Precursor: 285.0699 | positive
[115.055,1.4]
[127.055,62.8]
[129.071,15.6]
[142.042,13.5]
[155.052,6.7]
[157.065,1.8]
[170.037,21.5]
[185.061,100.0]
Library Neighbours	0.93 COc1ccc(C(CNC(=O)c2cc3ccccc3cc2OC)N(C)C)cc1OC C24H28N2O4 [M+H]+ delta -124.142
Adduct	[M+H]+
Candidate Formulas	C23H8 (+0.1 ppm), C15H12N2O2S (+2.4 ppm), C20H9FO (-3.9 ppm), C13H14FO4P (+4.4 ppm), C12H10F2N2O4 (+6.2 ppm); 45 CHNOPSFCl formulas within 10 ppm
Formula	C15H12N2O2S
Fragments	185.061 C12H9O2+; 170.037 C11H6O2+; 142.042 C10H6O+; 129.071 C10H9+; 127.055 C10H7+
Smiles	COc1cc2ccccc2cc1C(=O)Nc1nccs1
Instrument	Bruker timsTOF Pro 2
Collision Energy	40 eV
Ccs	160.7
